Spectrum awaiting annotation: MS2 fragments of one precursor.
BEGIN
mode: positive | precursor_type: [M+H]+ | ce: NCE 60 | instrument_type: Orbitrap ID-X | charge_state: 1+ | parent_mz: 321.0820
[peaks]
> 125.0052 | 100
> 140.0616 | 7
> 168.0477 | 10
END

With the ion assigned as [M+H]+, the free molecule has mass 321.0820 - 1.0073 = 320.0747.
formula_candidates=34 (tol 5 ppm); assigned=C14H13FN4O2S; error=+1.2 ppm; rdbe=10
Interpretation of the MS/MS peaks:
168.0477 C8H10NOS+, loss of C6H4FN3O
140.0616 C6H7FN3+, loss of C8H7NO2S
125.0052 C6H5OS+, loss of C8H9FN4O
These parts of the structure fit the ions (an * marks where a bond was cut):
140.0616 *CCN(*)c1ncc(F)cn1
125.0052 *C(=O)c1cc(C)cs1
Final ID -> Cc1csc(C(=O)N2CCN(c3ncc(F)cn3)C(=O)C2)c1 | C14H13FN4O2S
